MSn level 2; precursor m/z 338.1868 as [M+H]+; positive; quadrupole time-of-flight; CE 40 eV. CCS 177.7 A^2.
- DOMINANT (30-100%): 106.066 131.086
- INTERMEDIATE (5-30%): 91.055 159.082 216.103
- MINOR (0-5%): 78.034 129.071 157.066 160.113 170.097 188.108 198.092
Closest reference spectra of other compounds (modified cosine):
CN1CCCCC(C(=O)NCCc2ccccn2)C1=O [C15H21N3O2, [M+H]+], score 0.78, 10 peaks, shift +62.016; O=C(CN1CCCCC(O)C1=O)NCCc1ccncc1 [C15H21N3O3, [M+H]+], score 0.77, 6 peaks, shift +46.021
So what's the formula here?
C20H23N3O2
Count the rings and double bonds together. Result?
11
SMILES:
CN1CCC(Cc2ccccc2)(C(=O)NCCc2ccccn2)C1=O
